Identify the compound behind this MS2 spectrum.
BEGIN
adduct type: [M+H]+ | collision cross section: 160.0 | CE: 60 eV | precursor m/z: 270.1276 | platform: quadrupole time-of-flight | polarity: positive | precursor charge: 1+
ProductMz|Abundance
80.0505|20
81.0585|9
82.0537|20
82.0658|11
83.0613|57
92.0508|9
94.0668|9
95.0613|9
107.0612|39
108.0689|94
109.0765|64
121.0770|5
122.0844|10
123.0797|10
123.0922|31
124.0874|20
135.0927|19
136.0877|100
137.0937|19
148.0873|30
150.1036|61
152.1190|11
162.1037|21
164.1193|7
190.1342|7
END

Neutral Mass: 269.1198
Precursor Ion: C12H20N3O2S+
Fragments: 136.0877 C7H10N3+, 109.0765 C6H9N2+, 108.0689 C6H8N2+
Formula: C12H19N3O2S
Rdbe: 5
Groups: aniline nitrogen; pyrimidine
Smiles: Cc1cc(N2CCS(=O)(=O)CC(C)C2)nc(C)n1
